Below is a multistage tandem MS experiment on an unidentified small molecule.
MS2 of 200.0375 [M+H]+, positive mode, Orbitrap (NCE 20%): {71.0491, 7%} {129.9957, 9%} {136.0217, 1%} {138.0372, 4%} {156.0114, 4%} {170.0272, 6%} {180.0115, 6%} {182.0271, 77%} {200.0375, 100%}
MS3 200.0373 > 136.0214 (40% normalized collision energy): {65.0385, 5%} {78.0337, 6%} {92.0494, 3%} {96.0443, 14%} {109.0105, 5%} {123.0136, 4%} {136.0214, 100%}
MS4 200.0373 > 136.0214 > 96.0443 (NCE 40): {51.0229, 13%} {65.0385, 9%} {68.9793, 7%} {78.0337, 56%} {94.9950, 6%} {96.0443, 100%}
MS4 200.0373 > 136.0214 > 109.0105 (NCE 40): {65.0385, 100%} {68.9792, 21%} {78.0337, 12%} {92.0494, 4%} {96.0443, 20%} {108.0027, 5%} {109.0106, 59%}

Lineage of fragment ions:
C8H10NO3S+ -(CH4O3)-> C7H6NS+ -(CHN)-> C6H5S+
formula	C8H9NO3S
smiles	O=C(O)c1cnc(C2CCCO2)s1
